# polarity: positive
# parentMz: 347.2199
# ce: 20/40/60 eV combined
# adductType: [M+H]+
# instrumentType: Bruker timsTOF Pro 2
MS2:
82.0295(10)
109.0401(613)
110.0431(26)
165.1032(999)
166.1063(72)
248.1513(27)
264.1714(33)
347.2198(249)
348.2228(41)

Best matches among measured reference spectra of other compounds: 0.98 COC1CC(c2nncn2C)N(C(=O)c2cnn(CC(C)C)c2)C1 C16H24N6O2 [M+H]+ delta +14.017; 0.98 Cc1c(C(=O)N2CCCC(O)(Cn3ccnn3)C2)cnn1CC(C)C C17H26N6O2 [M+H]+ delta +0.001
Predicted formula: C17H26N6O2
Neutral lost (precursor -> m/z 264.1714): C3H5N3
Give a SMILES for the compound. COC1CC(c2nncn2C)N(C(=O)c2cnn(CC(C)C)c2C)C1
